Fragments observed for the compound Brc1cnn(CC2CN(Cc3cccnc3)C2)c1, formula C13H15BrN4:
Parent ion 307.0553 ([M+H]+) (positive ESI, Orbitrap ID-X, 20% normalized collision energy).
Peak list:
mass: 307.0551,121.0758,92.0493,201.0020
rel. int.: 999,153,55,50
label: C13H16BrN4+,C7H9N2+,C6H6N+,C7H10BrN2+
